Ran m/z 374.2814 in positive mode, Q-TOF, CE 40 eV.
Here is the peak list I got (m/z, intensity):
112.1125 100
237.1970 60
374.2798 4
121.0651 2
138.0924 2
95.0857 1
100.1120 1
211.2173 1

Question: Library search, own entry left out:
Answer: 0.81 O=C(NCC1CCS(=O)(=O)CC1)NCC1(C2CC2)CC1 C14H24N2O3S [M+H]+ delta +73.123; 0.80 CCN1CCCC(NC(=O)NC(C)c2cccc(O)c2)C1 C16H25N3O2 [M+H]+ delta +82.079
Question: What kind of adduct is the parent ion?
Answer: [M+H]+
Question: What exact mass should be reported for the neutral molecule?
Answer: 373.2729
Question: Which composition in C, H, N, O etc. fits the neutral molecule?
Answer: C22H35N3O2
Question: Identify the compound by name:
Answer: N-[2-(4-hydroxyphenyl)ethyl]-4-[2-(2-methylpiperidin-1-yl)ethyl]piperidine-1-carboxamide
Question: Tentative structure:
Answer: CC1CCCCN1CCC1CCN(C(=O)NCCc2ccc(O)cc2)CC1
